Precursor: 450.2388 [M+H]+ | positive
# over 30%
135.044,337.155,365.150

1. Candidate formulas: C26H31N3O4 (+0.1 ppm), C15H36FN5O7S (-0.9 ppm), C18H35N5O6S (+1.6 ppm), C27H32FN3S (+3.2 ppm), C26H34ClF2NO (+4.1 ppm); 58 CHNOPSFCl formulas within 5 ppm
2. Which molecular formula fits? C26H31N3O4
3. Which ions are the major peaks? 365.150 C21H21N2O4+, 337.155 C20H21N2O3+, 135.044 C8H7O2+
4. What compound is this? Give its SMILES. CCC(=O)Nc1ccc2c(c1)CN(C(=O)c1ccccc1OC)C(C(=O)N1CCCCC1)C2
5. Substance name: N-[2-(2-METHOXYBENZOYL)-3-(PIPERIDINE-1-CARBONYL)-1,2,3,4-TETRAHYDROISOQUINOLIN-7-YL]PROPANAMIDE
6. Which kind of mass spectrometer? Orbitrap ID-X
7. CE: 20% (normalized)
